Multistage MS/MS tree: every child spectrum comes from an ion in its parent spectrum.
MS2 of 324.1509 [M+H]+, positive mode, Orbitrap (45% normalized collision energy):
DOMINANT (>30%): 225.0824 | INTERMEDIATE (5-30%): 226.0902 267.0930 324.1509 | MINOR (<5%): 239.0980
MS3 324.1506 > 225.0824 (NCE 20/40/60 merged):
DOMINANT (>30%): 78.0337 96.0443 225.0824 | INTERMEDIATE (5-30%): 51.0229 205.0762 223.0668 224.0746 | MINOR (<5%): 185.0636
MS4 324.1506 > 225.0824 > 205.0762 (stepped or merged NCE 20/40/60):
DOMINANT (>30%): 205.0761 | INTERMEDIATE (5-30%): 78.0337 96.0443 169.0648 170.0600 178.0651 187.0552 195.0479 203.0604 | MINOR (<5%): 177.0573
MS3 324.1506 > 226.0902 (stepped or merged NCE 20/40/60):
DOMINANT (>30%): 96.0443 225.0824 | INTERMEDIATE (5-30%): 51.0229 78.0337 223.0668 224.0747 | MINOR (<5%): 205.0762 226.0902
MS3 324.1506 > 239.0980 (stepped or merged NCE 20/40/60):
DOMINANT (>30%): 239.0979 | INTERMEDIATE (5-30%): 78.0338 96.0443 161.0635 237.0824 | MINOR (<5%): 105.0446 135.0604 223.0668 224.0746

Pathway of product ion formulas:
C19H19FN3O+ -(C5H9NO)-> C14H10FN2+ -(FH)-> C14H9N2+
C19H19FN3O+ -(C5H8NO)-> C14H11FN2+
C19H19FN3O+ -(C4H7NO)-> C15H12FN2+
Q: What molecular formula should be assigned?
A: C19H18FN3O
Q: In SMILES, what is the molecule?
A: O=C(CCc1c(-c2ccc(F)cc2)nc2ccccn12)NC1CC1
